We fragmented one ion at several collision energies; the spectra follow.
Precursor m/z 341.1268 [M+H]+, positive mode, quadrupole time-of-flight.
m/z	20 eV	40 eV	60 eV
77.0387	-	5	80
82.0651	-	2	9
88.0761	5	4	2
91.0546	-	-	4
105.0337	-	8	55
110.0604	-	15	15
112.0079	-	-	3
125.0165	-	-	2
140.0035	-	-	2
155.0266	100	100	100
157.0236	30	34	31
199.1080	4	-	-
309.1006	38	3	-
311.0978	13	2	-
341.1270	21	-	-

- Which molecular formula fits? C16H21ClN2O4
- Structure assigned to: N-[(3-chloro-4-methoxyphenyl)methyl]-1-(2-methoxyethyl)-5-oxopyrrolidine-3-carboxamide
- Assigned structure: COCCN1CC(C(=O)NCc2ccc(OC)c(Cl)c2)CC1=O
